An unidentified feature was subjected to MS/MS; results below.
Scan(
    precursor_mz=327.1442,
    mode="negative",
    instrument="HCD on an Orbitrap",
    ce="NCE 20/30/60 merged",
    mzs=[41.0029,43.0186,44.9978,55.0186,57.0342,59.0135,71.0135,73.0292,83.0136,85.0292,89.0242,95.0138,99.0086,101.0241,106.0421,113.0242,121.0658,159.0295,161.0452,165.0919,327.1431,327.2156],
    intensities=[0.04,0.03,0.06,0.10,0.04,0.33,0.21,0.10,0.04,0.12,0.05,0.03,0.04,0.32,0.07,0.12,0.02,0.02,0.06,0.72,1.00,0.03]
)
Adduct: [M-H]-
Neutral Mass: 328.1522
Precursor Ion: C16H23O7-
Fragments: 165.0919 C10H13O2-; 113.0242 C5H5O3-; 101.0241 C4H5O3-; 71.0135 C3H3O2-; 59.0135 C2H3O2-
Neutral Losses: C6H10O5 (an anhydrohexose) to 165.0919
Diagnostic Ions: 113.0242 = hexuronic-acid or hexose ring fragment; 59.0135 = acetate or sugar cross-ring ion
Formula: C16H24O7
Rdbe: 5
Class: Organooxygen compounds / Carbohydrates and carbohydrate conjugates
Groups: alcohol, glycoside, benzene ring
Smiles: CC(O)CCc1ccc(OC2OC(CO)C(O)C(O)C2O)cc1
